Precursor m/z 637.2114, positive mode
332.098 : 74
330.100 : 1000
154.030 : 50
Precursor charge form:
[2M+Na]+
Composition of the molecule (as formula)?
C13H17N5O2S
Predicted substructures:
amide; methoxy; thioether; pyridine
What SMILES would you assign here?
COc1ccc(-n2cnnc2SCC(=O)NC(C)C)cn1
Instrument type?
Bruker timsTOF Pro 2
Collision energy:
20/40/60 eV combined
Collision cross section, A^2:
262.4
